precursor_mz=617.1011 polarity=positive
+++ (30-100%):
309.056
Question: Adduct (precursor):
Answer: [2M+H]+
Question: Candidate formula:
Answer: C15H14Cl2N2O
Question: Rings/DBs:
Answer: 9
Question: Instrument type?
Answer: Bruker timsTOF Pro 2
Question: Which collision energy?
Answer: 20/40 eV combined
Question: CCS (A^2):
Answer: 236.7
